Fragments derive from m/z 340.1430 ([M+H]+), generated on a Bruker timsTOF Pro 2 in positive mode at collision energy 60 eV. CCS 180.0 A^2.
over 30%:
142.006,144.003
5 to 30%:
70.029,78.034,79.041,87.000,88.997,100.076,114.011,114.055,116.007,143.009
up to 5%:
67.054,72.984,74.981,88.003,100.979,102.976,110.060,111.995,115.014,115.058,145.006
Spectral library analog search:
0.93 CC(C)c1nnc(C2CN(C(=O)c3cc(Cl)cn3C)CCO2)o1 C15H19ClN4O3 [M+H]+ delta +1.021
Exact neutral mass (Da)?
339.1350
Possible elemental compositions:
C16H22ClN3O3 (+2.2 ppm), C8H20F3N5O6 (-2.5 ppm), C9H16F3N9O2 (-6.4 ppm); 51 CHNOPSFCl formulas within 10 ppm
Candidate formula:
C16H22ClN3O3
What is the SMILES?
Cn1cc(Cl)cc1C(=O)N1CCCC(C(=O)N2CCOCC2)C1
